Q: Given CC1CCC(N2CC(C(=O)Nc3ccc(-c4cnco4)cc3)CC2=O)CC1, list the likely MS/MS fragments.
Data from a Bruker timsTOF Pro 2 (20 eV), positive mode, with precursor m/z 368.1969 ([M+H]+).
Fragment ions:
s (>30%): 126.1286 [C8H16N+] 272.1036 [C14H14N3O3+] 368.1980 [C21H26N3O3+]. m (5-30%): 161.0719 [C9H9N2O+] 243.0771 [C13H11N2O3+].
